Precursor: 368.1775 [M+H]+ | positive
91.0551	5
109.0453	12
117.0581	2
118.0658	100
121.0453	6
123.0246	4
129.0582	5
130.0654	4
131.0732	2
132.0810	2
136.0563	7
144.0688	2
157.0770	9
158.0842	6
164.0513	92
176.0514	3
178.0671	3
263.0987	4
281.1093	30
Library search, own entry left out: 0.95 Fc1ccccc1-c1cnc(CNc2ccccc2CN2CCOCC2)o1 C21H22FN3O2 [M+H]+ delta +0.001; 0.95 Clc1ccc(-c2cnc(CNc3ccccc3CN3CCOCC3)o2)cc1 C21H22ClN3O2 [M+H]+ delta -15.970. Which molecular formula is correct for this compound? C21H22FN3O2. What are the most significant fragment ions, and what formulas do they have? 281.1093 C17H14FN2O+, 263.0987 C17H12FN2+, 164.0513 C9H7FNO+, 158.0842 C10H10N2+, 136.0563 C8H7FN+, 130.0654 C9H8N+, 109.0453 C7H6F+. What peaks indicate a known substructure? 109.0453 = fluorobenzyl. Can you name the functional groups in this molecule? tertiary amine; aniline nitrogen; benzene ring; morpholine; aryl fluoride. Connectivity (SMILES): Fc1ccc(-c2cnc(CNc3ccccc3CN3CCOCC3)o2)cc1. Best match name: N-{[5-(4-fluorophenyl)-1,3-oxazol-2-yl]methyl}-2-[(morpholin-4-yl)methyl]aniline. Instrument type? Bruker timsTOF Pro 2. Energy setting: 40 eV. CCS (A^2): 188.3.
